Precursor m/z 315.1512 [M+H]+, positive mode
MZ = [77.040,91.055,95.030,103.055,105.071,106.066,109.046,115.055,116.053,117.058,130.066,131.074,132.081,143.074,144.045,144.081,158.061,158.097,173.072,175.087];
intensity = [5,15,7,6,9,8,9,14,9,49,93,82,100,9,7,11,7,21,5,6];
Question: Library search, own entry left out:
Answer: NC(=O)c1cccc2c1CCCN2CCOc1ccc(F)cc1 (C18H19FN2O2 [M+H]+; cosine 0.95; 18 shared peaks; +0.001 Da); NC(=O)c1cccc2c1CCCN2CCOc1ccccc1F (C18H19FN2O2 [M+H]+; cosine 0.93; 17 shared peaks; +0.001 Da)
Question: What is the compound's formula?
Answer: C18H19FN2O2
Question: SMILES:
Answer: c1(F)cccc(OCCN2CCCc3c(C(N)=O)cccc32)c1
Question: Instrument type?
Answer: Bruker timsTOF Pro 2
Question: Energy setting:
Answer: 60 eV
Question: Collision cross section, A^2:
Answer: 178.0
